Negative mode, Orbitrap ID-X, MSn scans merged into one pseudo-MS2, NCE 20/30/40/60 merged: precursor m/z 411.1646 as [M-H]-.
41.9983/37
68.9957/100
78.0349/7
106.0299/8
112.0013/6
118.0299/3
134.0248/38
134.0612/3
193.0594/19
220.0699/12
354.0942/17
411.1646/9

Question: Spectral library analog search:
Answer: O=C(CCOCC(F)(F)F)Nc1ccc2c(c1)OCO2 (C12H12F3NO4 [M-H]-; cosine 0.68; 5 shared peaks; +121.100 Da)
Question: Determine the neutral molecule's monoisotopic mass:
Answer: 412.1722
Question: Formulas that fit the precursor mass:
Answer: C19H31F3O2S2 (+0.3 ppm), C17H34ClN2O3PS (+0.6 ppm), C19H23F3N4O3 (-0.8 ppm), C15H30FN4O4PS (+2.3 ppm), C16H29F5O4S (+2.9 ppm); 68 CHNOPSFCl formulas within 5 ppm
Question: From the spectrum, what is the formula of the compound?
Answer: C19H23F3N4O3
Question: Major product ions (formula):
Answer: 354.0942 C15H13F3N4O3-, 193.0594 C7H8F3N2O-, 134.0248 C7H4NO2-, 68.9957 CF3-, 41.9983 CNO-
Question: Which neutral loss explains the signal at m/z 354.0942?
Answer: C4H9
Question: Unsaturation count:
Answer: 9
Question: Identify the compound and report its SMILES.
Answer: CCCCOc1ccc(NC(=O)N2CCC(c3nnc(C(F)(F)F)o3)CC2)cc1
